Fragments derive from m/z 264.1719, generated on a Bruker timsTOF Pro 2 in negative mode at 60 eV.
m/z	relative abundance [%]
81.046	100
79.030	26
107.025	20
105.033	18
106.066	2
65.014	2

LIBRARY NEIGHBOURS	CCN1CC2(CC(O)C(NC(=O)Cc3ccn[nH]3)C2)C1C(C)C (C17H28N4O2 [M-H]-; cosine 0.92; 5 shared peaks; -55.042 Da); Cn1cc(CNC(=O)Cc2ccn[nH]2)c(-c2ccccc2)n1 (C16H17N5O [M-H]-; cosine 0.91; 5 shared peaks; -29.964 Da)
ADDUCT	[M-H]-
FORMULA	C14H23N3O2
PRECURSOR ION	C14H22N3O2-
GROUPS	amide; alcohol; pyrazole
SMILES	CC(CO)(NC(=O)Cc1ccn[nH]1)C1CCCCC1
